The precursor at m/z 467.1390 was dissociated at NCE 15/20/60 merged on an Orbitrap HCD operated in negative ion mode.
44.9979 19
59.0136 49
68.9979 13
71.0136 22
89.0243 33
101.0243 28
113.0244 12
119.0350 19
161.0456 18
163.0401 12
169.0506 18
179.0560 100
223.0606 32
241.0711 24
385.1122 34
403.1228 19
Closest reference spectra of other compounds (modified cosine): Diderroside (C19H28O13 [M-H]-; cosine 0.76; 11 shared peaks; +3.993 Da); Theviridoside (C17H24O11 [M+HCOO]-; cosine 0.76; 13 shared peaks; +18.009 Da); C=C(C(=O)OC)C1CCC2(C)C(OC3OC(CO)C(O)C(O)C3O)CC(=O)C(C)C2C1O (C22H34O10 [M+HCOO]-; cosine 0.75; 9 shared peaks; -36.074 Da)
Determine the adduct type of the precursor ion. [M+HCOO]-
Neutral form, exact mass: 422.1424
Possible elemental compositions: C23H15FN8 (+1.0 ppm), C10H22F3N8O5P (+1.2 ppm), C14H24ClFN8O2S (-1.8 ppm), C17H26O12 (-3.9 ppm); 101 CHNOPSFCl formulas within 5 ppm
Elemental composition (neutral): C17H26O12
Key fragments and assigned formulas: 385.1122 C17H21O10-; 241.0711 C11H13O6-; 223.0606 C11H11O5-; 179.0560 C6H11O6-; 101.0243 C4H5O3-; 89.0243 C3H5O3-; 71.0136 C3H3O2-; 59.0136 C2H3O2-
Molecule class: Lipids and lipid-like molecules > Prenol lipids > Terpene glycosides
Predicted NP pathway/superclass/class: Terpenoids > Monoterpenoids
Structure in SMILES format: COC(=O)C1=COC(OC2OC(CO)C(O)C(O)C2O)C2C1(O)CC(O)C2(C)O
What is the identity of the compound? Lamiide
Which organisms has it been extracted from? Phyla dulcis, Phlomis linearis, Phlomis aurea, Penstemon strictus, among others
